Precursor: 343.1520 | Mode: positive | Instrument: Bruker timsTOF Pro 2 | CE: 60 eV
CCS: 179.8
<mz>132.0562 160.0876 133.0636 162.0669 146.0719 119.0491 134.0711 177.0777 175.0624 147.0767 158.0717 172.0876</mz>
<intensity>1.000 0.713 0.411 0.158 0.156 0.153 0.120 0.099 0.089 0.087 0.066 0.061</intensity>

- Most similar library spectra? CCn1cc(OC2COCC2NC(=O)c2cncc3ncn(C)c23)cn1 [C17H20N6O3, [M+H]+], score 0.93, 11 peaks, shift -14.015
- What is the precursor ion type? [M+H]+
- Formula: C16H18N6O3
- What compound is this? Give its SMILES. O=C(NC1COCC1Oc1cnn(C)c1)c1cncc2ncn(C)c12
- Identify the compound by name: 1-methyl-N-[(3S,4S)-4-[(1-methyl-1H-pyrazol-4-yl)oxy]oxolan-3-yl]-1H-imidazo[4,5-c]pyridine-7-carboxamide
